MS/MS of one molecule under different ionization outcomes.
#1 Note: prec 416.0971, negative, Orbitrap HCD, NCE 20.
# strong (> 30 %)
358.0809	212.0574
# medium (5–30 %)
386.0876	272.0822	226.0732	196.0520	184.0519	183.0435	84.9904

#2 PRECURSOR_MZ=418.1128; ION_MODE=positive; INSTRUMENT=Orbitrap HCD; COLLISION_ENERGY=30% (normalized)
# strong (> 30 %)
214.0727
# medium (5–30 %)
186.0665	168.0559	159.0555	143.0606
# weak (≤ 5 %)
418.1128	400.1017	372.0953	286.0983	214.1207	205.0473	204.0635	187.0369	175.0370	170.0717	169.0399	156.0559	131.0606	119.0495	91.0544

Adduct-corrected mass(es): 417.1044 from 416.0971 as [M-H]-, 417.1055 from 418.1128 as [M+H]+.
1. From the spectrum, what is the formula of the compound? C19H14F3N5O3
2. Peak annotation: from the [M+H]+ precursor, 400.1017 C19H13F3N5O2+, 214.0727 C10H8N5O+, 187.0369 C9H6F3O+
3. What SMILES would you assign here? O=c1c2nnn(-c3ccccc3)c2ncn1CC(O)c1ccc(OC(F)(F)F)cc1
